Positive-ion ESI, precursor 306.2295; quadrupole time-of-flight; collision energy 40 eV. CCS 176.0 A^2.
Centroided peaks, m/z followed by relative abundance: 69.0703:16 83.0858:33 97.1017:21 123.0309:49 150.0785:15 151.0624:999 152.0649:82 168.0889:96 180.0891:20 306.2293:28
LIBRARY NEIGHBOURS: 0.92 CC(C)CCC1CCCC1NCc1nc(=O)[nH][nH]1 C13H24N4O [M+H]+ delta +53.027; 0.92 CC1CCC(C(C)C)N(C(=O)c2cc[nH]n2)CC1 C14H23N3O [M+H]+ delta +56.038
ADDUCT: [M+H]+
NEUTRAL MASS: 305.2216
CANDIDATE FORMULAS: C16H27N5O (+2.2 ppm), C14H32N3O2P (-3.2 ppm), C16H35NS2 (+3.7 ppm); 7 CHNOPSFCl formulas within 10 ppm
FORMULA: C16H27N5O
FRAGMENTS: 168.0889 C6H10N5O+; 151.0624 C6H7N4O+; 123.0309 C4H3N4O+; 83.0858 C6H11+
SMILES: N1(C(=O)c2nc3n(n2)CCCN3)CCCC1(CCC)CCC
